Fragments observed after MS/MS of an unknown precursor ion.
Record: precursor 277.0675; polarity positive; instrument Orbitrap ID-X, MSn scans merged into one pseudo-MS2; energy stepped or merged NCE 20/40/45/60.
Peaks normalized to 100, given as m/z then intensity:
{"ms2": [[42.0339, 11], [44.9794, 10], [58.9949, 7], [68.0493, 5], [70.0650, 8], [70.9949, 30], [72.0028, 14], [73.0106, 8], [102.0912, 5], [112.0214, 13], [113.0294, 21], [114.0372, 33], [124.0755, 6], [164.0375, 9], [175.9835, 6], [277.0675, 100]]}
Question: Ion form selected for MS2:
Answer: [M+H]+
Question: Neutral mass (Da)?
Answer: 276.0602
Question: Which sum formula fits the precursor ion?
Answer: C10H17N2O3S2+
Question: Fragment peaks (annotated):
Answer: 164.0375 C5H10NO3S+, 114.0372 C5H8NS+, 113.0294 C5H7NS+, 112.0214 C5H6NS+, 42.0339 C2H4N+
Question: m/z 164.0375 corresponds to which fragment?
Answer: C5H10NO3S+
Question: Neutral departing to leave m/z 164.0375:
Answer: C5H7NS
Question: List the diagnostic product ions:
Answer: 70.0650 = pyrrolinium (proline/pyrrolidine immonium)
Question: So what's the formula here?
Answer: C10H16N2O3S2
Question: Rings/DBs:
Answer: 4
Question: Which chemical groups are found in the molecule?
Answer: methoxy, sulfonamide, pyrrolidine, thiazole
Question: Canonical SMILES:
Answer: C1(OC)CCN(S(=O)(=O)c2sc(C)nc2C)C1
